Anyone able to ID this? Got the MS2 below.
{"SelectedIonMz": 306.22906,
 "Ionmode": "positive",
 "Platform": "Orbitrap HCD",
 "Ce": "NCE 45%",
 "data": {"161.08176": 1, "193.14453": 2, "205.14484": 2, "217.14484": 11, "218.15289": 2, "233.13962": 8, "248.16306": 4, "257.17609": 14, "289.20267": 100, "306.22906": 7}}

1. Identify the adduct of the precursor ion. [M+H]+
2. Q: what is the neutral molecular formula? C16H27N5O
3. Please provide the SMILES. COC1CC(CN)N(c2cc(N3CCC(C)CC3)ncn2)C1
